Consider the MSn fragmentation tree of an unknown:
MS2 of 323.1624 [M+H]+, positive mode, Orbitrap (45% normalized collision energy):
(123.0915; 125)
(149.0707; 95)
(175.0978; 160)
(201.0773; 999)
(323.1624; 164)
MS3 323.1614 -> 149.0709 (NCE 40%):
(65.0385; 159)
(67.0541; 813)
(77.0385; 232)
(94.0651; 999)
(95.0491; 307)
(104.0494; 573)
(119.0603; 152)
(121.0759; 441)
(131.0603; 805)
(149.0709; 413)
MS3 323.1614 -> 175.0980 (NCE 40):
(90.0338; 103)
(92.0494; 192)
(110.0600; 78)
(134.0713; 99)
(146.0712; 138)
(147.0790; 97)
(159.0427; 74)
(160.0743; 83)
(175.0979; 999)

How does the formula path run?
C17H19N6O+ -(C9H10N4)-> C8H9N2O+
C17H19N6O+ -(C8H8N2O)-> C9H11N4+
Formula: C17H18N6O
Smiles: C(=O)(Nc1cccc(-c2nncn2C)c1)c1cncnc1C(C)C
